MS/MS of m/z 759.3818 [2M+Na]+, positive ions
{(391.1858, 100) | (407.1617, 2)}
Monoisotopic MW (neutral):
368.1961
Elemental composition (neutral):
C19H24N6O2
Fragment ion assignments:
391.1858 C19H24N6NaO2+
Instrument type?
Bruker timsTOF Pro 2
Energy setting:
stepped 20/40/60 eV
CCS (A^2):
260.8
